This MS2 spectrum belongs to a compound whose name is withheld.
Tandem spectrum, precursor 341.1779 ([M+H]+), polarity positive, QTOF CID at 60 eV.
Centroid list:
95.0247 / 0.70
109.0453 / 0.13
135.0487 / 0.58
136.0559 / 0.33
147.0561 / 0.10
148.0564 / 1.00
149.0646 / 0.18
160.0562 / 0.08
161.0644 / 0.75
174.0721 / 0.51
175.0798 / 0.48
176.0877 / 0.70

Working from [M+H]+: M = 341.1779 - 1.0073 = 340.1706 Da.
Formula: C19H21FN4O, +2.0 ppm, RDBE 11 (one of 44 candidates at 10 ppm).
Fragment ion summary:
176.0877 C11H11FN+, loss of C8H11N3O
175.0798 C11H10FN+, loss of C8H12N3O
174.0721 C11H9FN+, loss of C8H13N3O
161.0644 C10H8FN+, loss of C9H14N3O
136.0559 C8H7FN+, loss of C11H15N3O
135.0487 C8H6FN+, loss of C11H16N3O
95.0247 C4H3N2O+, loss of C15H19FN2
Structural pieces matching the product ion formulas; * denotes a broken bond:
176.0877 *C(C)(C)c1c[nH]c2cc(F)ccc12
175.0798 *C(C)(C)c1c[nH]c2cc(F)ccc12
174.0721 *C(C)(C)c1c[nH]c2cc(F)ccc12
136.0559 *c1c[nH]c2cc(F)ccc12
Best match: C1CC1n1nccc1C(=O)NCC(C)(C)c1c[nH]c2cc(F)ccc12 [C19H21FN4O]
